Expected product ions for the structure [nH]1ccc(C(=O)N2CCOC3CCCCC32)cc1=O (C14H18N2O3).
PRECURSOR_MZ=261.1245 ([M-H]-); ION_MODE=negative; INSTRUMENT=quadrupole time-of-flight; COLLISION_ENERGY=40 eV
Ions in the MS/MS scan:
Ion m/z|Relative intensity
94.031|100
261.124|52
138.019|22
93.022|5
161.034|4
233.134|3
120.045|3
136.040|2
